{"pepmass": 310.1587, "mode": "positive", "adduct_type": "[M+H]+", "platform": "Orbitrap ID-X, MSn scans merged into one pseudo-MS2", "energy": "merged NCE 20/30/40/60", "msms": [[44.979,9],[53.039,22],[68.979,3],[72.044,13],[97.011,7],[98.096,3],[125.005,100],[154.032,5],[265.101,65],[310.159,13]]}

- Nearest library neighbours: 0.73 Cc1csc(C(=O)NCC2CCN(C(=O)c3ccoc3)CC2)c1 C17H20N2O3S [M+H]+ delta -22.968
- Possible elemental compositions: C15H23N3O2S (+1.1 ppm), C23H19N (-1.1 ppm), C13H28NO3PS (-4.3 ppm), C14H28ClNO2S (-4.9 ppm); 15 CHNOPSFCl formulas within 5 ppm
- Anyone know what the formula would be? C15H23N3O2S
- Precursor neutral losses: C2H7N (dimethylamine or ethylamine) to 265.101
- Report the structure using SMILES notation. Cc1csc(C(=O)NCC2CCN(C(=O)N(C)C)CC2)c1
